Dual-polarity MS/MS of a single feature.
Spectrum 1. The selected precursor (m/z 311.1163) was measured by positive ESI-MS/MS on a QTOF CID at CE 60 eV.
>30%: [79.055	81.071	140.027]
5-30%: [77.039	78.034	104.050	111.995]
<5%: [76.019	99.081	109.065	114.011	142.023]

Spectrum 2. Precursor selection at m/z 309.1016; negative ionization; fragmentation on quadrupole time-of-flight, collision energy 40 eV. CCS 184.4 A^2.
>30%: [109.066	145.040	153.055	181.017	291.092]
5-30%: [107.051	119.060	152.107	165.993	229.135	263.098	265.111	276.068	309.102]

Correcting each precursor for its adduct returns 310.1090 from 311.1163 as [M+H]+; 310.1089 from 309.1016 as [M-H]-.
{"formula": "C15H19ClN2O3", "fragments": "from the [M-H]- precursor, 291.092 C15H16ClN2O2-; 181.017 C8H6ClN2O-; 153.055 C8H9O3-; 145.040 C8H5N2O-; 109.066 C7H9O-", "smiles": "CC(NC(=O)C1CCC(C(=O)O)CC1)c1ccc(Cl)cn1"}
